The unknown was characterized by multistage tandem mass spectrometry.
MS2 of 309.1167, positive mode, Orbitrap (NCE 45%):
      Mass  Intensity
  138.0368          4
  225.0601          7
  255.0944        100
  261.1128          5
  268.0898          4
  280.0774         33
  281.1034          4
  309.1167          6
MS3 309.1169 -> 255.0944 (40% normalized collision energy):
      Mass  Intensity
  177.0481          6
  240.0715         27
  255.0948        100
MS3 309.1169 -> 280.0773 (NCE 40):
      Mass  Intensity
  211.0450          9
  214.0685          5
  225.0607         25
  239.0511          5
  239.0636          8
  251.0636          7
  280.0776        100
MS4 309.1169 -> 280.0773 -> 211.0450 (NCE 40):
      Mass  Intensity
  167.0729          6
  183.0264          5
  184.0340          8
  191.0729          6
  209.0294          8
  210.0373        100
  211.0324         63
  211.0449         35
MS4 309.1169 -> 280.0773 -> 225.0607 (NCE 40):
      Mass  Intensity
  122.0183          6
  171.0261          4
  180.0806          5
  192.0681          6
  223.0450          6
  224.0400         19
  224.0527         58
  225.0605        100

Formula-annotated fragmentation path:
C17H17N4S+ -(C2H2N2)-> C15H15N2S+
C17H17N4S+ -(C2H5)-> C15H12N4S+ -(C2H3N3)-> C13H9NS+
C17H17N4S+ -(C2H5)-> C15H12N4S+ -(CHN3)-> C14H11NS+
1. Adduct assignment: [M+H]+
2. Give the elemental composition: C17H16N4S
3. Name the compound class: Organoheterocyclic compounds / Thienodiazepines
4. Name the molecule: Deschloroetizolam
5. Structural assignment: c1(CC)cc2c(s1)-n1c(C)nnc1CN=C2c1ccccc1
